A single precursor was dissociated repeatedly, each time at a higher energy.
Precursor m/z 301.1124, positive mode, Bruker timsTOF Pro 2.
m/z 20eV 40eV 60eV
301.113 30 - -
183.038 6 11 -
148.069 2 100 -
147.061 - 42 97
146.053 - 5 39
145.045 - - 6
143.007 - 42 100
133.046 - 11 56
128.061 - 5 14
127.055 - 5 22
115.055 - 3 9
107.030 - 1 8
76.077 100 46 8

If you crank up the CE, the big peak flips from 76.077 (C3H10NO+) to 143.007 (C7H5ClF+).
Question: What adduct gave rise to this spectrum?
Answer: [M+H]+
Question: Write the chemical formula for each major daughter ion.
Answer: 183.038 C10H9ClF+; 148.069 C10H9F+; 147.061 C10H8F+; 146.053 C10H7F+; 143.007 C7H5ClF+; 133.046 C9H6F+; 128.061 C10H8+; 76.077 C3H10NO+
Question: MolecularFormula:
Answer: C14H18ClFN2O2
Question: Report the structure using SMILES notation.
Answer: CN(CCO)C(=O)NC1CC(c2ccc(F)c(Cl)c2)C1
